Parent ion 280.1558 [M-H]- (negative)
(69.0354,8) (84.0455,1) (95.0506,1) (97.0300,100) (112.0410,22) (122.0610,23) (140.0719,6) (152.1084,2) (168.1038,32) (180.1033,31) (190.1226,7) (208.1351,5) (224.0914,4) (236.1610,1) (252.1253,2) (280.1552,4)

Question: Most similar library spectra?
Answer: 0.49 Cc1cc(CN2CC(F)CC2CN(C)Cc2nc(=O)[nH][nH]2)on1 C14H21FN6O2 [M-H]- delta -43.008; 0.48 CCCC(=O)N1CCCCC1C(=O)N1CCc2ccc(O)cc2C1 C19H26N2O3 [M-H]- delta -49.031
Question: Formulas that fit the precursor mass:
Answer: C8H23N7O2S (-1.1 ppm), C15H23NO4 (+1.3 ppm), C13H28FNS2 (-5.8 ppm), C16H24FNS (+6.1 ppm); 12 CHNOPSFCl formulas within 10 ppm
Question: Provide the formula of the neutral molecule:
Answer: C15H23NO4
Question: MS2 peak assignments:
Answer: 180.1033 C10H14NO2-; 168.1038 C9H14NO2-; 122.0610 C7H8NO-; 112.0410 C5H6NO2-; 97.0300 C5H5O2-
Question: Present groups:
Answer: carboxylic acid; amide
Question: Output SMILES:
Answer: C12CC(C(=O)O)CC1CC2NC(=O)C1(OCC)CCC1
Question: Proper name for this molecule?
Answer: rac-(1R,5R,6S)-6-(1-ethoxycyclobutaneamido)bicyclo[3.2.0]heptane-3-carboxylic acid
Question: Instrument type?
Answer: Bruker timsTOF Pro 2
Question: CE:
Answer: 40 eV
Question: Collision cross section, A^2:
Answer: 174.8
